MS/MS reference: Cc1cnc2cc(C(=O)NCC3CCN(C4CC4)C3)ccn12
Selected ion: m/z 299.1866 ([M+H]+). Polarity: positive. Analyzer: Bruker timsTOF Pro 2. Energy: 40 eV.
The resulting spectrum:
188.083:6[C10H10N3O+] 159.056:100[C9H7N2O+] 131.061:23[C8H7N2+] 104.050:5
